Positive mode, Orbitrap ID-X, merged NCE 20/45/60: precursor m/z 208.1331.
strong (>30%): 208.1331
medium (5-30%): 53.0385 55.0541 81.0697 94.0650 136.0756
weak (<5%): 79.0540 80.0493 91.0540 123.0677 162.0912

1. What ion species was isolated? [M+H]+
2. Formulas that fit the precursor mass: C12H17NO2 (-0.5 ppm), C7H18ClN5 (+3.6 ppm), C5H17N7S (-3.8 ppm)
3. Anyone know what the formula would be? C12H17NO2
4. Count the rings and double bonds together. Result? 5
5. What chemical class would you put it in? Pyridines and derivatives / Hydropyridines
6. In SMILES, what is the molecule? Cc1cc(C2CCCCC2)n(O)c(=O)c1
7. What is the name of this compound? Ciclopirox
